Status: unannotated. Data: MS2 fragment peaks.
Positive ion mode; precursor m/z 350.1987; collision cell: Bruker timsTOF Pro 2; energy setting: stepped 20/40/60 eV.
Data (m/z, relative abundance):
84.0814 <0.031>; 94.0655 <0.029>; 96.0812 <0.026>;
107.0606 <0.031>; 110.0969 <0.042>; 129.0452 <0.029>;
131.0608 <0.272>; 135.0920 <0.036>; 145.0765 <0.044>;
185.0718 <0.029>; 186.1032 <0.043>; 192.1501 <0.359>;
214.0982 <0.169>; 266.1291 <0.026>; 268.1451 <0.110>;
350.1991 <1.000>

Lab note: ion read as [M+H]+, so M = 350.1987 - 1.0073 = 349.1914 Da.
There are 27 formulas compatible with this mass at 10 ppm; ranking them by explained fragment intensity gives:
C20H23N5O +3.3 ppm, 100%
C17H24FN5O2 +0.1 ppm, 89%
C18H28N3O2P -1.4 ppm, 89%
Since C20H23N5O explains more fragment intensity than any rival, it was chosen (+3.3 ppm, RDBE 12).
Sub-formulas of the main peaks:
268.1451 C16H18N3O+, loss of C4H6N2
214.0982 C12H12N3O+, loss of C8H12N2
192.1501 C11H18N3+, loss of C9H6N2O
145.0765 C9H9N2+, loss of C11H15N3O
131.0608 C8H7N2+, loss of C12H17N3O
Parts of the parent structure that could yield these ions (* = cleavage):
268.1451 *C1CCN(C2CCN(c3ccc(C#N)cc3)C2=O)CC1
192.1501 *CC(*)N1CCC(c2c[nH]nc2C)CC1
145.0765 *CCN(*)c1ccc(C#N)cc1
131.0608 *CN(*)c1ccc(C#N)cc1
Hence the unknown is Cc1n[nH]cc1C1CCN(C2CCN(c3ccc(C#N)cc3)C2=O)CC1, corresponding to C20H23N5O.
